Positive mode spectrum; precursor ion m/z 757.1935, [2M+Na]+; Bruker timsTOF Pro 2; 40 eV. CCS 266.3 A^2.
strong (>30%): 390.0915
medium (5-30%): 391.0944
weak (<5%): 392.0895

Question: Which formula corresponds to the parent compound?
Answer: C16H21N3O3S2
